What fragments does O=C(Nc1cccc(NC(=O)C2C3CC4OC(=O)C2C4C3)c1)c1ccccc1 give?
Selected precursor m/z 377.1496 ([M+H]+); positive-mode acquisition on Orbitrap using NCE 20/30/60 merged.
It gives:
strong (>30%): 93.0695 [C7H9+] 105.0331 [C7H5O+] 213.1022 [C13H13N2O+]
medium (5-30%): 91.0538 [C7H7+] 95.0487 [C6H7O+] 110.0596 183.0651 359.1392 [C22H19N2O3+] 377.1496 [C22H21N2O4+]
weak (<5%): 121.0645 [C8H9O+] 195.0914 [C13H11N2+] 255.1128 [C15H15N2O2+]
